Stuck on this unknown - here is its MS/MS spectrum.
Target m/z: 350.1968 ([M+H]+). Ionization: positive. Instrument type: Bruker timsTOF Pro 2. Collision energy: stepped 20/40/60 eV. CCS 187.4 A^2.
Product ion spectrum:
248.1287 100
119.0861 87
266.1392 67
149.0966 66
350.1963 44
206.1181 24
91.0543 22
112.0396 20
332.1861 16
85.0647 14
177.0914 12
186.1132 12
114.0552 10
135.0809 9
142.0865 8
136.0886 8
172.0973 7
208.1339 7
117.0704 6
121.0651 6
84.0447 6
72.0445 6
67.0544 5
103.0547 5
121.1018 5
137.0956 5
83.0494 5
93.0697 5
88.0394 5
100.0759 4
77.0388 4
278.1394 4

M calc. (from [M+H]+): 350.1968 - 1.0073 = 349.1895 Da
Taking C19H27NO5 from the 29 candidates at 10 ppm (+1.7 ppm error, RDBE 7).
Assigned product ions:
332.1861 C19H26NO4+, loss of water (H2O)
266.1392 C14H20NO4+, loss of C5H8O
248.1287 C14H18NO3+, loss of C5H10O2
206.1181 C12H16NO2+, loss of C7H12O3
149.0966 C10H13O+, loss of C9H15NO4
119.0861 C9H11+, loss of C10H17NO5
112.0396 C5H6NO2+, loss of C14H22O3
91.0543 C7H7+, loss of C12H21NO5
85.0647 C5H9O+, loss of C14H19NO4
Parts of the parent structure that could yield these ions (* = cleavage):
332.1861 *C(=O)CCN(C(=O)COc1c(C)cc(C)cc1C)C1CCOCC1
266.1392 *N(CCC(=O)O)C(=O)COc1c(C)cc(C)cc1C
248.1287 *C(=O)CCN(*)C(=O)COc1c(C)cc(C)cc1C
206.1181 *CN(*)C(=O)COc1c(C)cc(C)cc1C
Taken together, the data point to 3-[N-(oxan-4-yl)-2-(2,4,6-trimethylphenoxy)acetamido]propanoic acid (C19H27NO5; Cc1cc(C)c(OCC(=O)N(CCC(=O)O)C2CCOCC2)c(C)c1).
